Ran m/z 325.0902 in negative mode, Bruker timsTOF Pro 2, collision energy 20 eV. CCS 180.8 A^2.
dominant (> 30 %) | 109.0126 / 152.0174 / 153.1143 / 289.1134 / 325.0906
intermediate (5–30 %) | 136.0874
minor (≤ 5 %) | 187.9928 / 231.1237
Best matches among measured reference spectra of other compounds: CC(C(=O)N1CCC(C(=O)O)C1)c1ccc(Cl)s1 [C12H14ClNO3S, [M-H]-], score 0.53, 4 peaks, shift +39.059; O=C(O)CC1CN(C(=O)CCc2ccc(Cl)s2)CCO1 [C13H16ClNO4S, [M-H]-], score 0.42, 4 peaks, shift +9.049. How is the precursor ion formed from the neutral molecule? [M-H]-. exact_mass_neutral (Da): 326.0968. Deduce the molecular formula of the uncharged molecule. C14H19ClN4OS. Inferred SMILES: O=C(CCc1ccc(Cl)s1)NC(c1nnc(C)[nH]1)C(C)C.
